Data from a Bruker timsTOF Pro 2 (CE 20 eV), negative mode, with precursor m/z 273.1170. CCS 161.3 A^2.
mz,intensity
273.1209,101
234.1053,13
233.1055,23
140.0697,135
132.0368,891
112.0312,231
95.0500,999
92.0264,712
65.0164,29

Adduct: [M-H]-
Neutral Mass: 274.1241
Formula: C11H16F2N4O2
Smiles: O=C(NCC1CCCC1O)Nc1cnn(C(F)F)c1
